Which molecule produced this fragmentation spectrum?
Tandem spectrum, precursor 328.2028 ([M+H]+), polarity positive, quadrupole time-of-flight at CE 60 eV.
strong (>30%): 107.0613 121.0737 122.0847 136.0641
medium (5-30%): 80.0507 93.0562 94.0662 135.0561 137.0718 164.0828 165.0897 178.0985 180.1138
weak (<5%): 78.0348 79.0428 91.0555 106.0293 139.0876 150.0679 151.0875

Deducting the [M+H]+ adduct from the precursor gives 328.2028 - 1.0073 = 327.1955 Da.
Even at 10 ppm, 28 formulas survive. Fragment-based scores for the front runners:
C16H26FN3O3 -0.9 ppm, 75%
C19H25N3O2 +2.6 ppm, 74%
C12H22FN9O +7.3 ppm, 77%
C16H29N3O2S -7.7 ppm, 74%
Equal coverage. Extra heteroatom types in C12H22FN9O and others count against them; C19H25N3O2 stands (+2.6 ppm, RDBE 9).
With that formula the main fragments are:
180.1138 C9H14N3O+, loss of C10H12O
164.0828 C8H10N3O+, loss of C11H16O
137.0718 C7H9N2O+, loss of C12H17NO
136.0641 C7H8N2O+, loss of C12H18NO
122.0847 C7H10N2+, loss of C12H16NO2
107.0613 C6H7N2+, loss of C13H19NO2
80.0507 C5H6N+, loss of C14H20N2O2
Annotated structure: 2-(dimethylamino)-N-[1-(4-methoxyphenyl)propan-2-yl]-N-methylpyridine-4-carboxamide (C19H25N3O2), COc1ccc(CC(C)N(C)C(=O)c2ccnc(N(C)C)c2)cc1
Stereoisomers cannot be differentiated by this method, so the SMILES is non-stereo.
